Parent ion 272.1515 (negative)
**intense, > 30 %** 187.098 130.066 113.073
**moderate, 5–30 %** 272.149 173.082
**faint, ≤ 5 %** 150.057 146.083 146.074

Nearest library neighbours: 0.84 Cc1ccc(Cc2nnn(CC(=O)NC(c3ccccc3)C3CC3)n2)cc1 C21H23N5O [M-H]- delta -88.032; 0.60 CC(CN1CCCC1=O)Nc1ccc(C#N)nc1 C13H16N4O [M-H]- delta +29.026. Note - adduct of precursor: [M-H]-. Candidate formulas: C14H19N5O (-0.7 ppm), C13H23NO5 (+4.2 ppm), C13H24ClN3O (-7.4 ppm); 10 CHNOPSFCl formulas within 10 ppm. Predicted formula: C14H19N5O. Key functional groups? amide, benzene ring. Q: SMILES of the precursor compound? Cc1ccc(Cc2nnn(CC(=O)NC(C)C)n2)cc1. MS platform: Bruker timsTOF Pro 2. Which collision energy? 20/40/60 eV combined. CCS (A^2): 167.8.
